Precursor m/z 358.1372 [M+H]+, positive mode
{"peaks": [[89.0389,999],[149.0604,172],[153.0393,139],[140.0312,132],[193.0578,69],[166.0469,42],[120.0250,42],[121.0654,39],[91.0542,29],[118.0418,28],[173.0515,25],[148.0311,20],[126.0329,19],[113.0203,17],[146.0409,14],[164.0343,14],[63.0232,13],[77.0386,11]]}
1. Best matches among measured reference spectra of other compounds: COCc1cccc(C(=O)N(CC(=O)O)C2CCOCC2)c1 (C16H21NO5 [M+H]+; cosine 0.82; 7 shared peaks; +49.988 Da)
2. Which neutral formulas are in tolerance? C19H17F2N3O2 (+2.9 ppm), C15H23ClF3NO3 (-5.4 ppm), C14H17F6N3O (+6.6 ppm); 77 CHNOPSFCl formulas within 10 ppm
3. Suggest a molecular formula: C19H17F2N3O2
4. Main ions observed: 193.0578 C10H7F2N2+; 149.0604 C9H9O2+; 89.0389 C7H5+
5. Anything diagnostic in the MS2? 91.0542 = benzyl/tropylium
6. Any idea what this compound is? N-{[1-(2,6-difluorophenyl)-1H-pyrazol-3-yl]methyl}-4-(methoxymethyl)benzamide
7. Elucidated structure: COCc1ccc(C(=O)NCc2ccn(-c3c(F)cccc3F)n2)cc1
8. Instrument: Bruker timsTOF Pro 2
9. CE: 60 eV
10. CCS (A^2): 185.9
